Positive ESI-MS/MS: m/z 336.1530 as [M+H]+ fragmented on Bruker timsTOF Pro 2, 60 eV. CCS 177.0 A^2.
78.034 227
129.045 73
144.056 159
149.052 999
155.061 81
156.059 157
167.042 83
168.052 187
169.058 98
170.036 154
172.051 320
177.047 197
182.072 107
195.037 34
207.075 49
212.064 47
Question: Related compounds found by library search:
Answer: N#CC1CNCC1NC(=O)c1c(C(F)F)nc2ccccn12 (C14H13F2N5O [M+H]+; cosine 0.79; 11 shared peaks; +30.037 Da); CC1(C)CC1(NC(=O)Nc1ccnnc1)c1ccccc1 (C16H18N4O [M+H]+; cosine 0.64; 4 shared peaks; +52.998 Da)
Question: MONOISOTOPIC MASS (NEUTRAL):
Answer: 335.1445
Question: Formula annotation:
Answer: C17H19F2N3O2
Question: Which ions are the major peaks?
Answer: 182.072 C11H8N3+; 168.052 C8H6F2N2+; 78.034 C5H4N+
Question: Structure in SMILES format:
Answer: O=C(NCC1(C2(O)CCC2)CC1)c1c(C(F)F)nc2ccccn12
